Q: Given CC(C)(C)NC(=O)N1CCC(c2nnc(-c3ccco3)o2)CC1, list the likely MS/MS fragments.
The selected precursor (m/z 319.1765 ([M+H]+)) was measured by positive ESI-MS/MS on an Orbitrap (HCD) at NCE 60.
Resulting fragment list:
mz | height % | label
---: | ---: | ---:
56.0495 | 32 | C3H6N+
67.0542 | 70 | C5H7+
80.0494 | 32 | C5H6N+
82.0651 | 34 | C5H8N+
95.0127 | 100 | 
109.0760 | 64 | C6H9N2+
110.0601 | 37 | C6H8NO+
135.0190 | 40 | C6H3N2O2+
203.0816 | 38 | C11H11N2O2+
218.0927 | 28 | C11H12N3O2+
246.0875 | 36 | C12H12N3O3+
